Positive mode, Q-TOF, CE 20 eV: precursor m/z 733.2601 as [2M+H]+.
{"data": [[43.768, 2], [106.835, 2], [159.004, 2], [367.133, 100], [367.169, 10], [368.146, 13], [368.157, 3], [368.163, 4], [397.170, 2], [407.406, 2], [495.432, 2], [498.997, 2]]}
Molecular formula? C17H22N2O5S. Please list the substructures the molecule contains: ester; primary amine; sulfonamide; benzene ring; piperidine; furan. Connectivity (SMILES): CCOC(=O)c1oc2ccc(S(=O)(=O)N3CCCC(N)C3)cc2c1C.
